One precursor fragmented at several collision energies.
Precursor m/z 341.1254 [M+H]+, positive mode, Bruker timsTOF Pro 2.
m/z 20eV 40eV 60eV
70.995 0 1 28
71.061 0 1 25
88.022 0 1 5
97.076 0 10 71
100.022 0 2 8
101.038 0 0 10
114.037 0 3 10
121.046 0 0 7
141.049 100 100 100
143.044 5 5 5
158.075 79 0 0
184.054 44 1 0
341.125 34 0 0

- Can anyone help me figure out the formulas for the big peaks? 184.054 C7H10N3OS+; 71.061 C3H7N2+
- Suggest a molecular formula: C15H18F2N4OS
- What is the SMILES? CN(C)c1nc(CNC(=O)NCCc2c(F)cccc2F)cs1
